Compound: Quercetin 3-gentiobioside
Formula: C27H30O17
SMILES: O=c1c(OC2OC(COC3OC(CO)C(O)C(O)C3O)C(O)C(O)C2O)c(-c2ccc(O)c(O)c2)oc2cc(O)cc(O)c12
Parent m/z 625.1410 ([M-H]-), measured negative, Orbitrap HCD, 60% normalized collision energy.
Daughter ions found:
strong (>30%): 255.0290 271.0240 300.0266
medium (5-30%): 151.0030 178.9978 243.0289 301.0345
weak (<5%): 121.0289 163.0030 254.0213 272.0317 273.0396
